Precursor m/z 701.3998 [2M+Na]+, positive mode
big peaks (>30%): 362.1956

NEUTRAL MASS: 339.2059
FORMULA: C19H25N5O
FRAGMENTS: 362.1956 C19H25N5NaO+
INSTRUMENT: Bruker timsTOF Pro 2
COLLISION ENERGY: 20/40/60 eV combined
CCS: 252.8
